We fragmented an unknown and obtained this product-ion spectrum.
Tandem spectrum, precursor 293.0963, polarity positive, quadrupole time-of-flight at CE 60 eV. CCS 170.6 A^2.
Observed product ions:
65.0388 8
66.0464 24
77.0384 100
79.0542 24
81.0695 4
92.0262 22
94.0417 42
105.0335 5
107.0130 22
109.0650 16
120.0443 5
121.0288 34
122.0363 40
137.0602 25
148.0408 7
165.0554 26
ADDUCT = [M+H]+
FORMULA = C14H16N2O3S
SMILES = C=CCCSc1nnc(-c2ccc(OC)c(OC)c2)o1
